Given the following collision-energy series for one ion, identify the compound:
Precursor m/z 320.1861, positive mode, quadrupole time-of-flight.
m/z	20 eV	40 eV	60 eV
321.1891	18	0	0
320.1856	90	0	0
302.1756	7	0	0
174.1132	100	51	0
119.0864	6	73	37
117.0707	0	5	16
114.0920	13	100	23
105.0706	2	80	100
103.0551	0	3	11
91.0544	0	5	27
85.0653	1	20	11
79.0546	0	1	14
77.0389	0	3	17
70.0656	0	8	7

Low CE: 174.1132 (C8H16NO3+) most intense. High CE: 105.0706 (C8H9+) most intense.
1. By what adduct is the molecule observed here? [M+H]+
2. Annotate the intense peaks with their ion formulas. 174.1132 C8H16NO3+, 119.0864 C9H11+, 117.0707 C9H9+, 114.0920 C6H12NO+, 105.0706 C8H9+, 103.0551 C8H7+, 91.0544 C7H7+, 85.0653 C5H9O+
3. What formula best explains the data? C18H25NO4
4. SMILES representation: Cc1ccccc1CCC(=O)N(CCC(=O)O)CC1CCCO1
